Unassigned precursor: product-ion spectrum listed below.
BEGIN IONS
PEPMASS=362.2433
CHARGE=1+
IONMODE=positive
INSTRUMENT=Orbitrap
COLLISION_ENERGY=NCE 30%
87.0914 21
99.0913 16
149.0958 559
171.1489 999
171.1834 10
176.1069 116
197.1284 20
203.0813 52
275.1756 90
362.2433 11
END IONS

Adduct [M+H]+ -> M = 362.2433 - 1.0073 = 361.2360 Da
Neutral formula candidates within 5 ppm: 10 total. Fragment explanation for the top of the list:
C14H32N7O2P +1.4 ppm, 91%
C20H31N3O3 -1.4 ppm, 99%
C13H31N9OS -3.3 ppm, 93%
The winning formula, C20H31N3O3, shows a -1.4 ppm deviation and RDBE 7.
Annotated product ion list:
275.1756 C16H23N2O2+, loss of C4H9NO
203.0813 C11H11N2O2+, loss of C9H21NO
176.1069 C11H14NO+, loss of C9H18N2O2
171.1489 C9H19N2O+, loss of C11H13NO2
149.0958 C10H13O+, loss of C10H19N3O2
Fragment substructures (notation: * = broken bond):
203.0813 *N(*)C(=O)NC(C)c1cc(C)ccc1OC
171.1489 *N1CCN(C2CCOCC2)CC1
149.0958 *C(C)c1cc(C)ccc1OC
Correct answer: COc1ccc(C)cc1C(C)NC(=O)N1CCN(C2CCOCC2)CC1 with formula C20H31N3O3
